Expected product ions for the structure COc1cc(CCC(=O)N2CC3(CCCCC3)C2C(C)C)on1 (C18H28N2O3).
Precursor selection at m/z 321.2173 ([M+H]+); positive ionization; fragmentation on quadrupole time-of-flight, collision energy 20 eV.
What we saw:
95.0857 / 20,
112.1127 / 7,
151.1483 / 6,
154.0503 / 100,
168.1748 / 12,
171.0768 / 41,
183.0768 / 40,
265.1548 / 16,
321.2175 / 95
CCS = 180.1
